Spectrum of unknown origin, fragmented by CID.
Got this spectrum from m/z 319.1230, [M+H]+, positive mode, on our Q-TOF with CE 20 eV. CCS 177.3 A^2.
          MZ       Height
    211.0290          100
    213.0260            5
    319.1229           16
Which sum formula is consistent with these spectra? C15H18N4O2S
Groups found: ester, thiazole, alkyne
Structure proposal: C#CCC(OC(=O)c1sc(-c2nnc[nH]2)nc1C)C(C)(C)C
State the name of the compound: 2,2-dimethylhex-5-yn-3-yl 4-methyl-2-(4H-1,2,4-triazol-3-yl)-1,3-thiazole-5-carboxylate
